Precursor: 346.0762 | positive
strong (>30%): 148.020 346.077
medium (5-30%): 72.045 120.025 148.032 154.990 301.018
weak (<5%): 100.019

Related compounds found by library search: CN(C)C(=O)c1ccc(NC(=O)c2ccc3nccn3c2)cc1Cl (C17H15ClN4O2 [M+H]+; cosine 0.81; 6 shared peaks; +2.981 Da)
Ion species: [M+H]+
Candidate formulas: C9H11F4N5O5 (-2.1 ppm), C17H13ClFN3O2 (+2.6 ppm), C13H17FN3O3PS (-6.7 ppm), C10H10ClF2N9O (+7.1 ppm), C16H21Cl2NOS (-9.2 ppm); 94 CHNOPSFCl formulas within 10 ppm
Proposed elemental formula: C17H13ClFN3O2
Key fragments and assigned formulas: 301.018 C15H7ClFN2O2+; 148.020 C8H3FNO+; 120.025 C7H3FN+
What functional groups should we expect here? amide; nitrile; benzene ring; aryl fluoride; aryl chloride
Structural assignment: CN(C)C(=O)c1ccc(NC(=O)c2ccc(F)c(C#N)c2)cc1Cl
Compound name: 2-chloro-4-(3-cyano-4-fluorobenzamido)-N,N-dimethylbenzamide
Instrument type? Bruker timsTOF Pro 2
Collision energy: stepped 20/40/60 eV
Collision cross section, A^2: 185.6
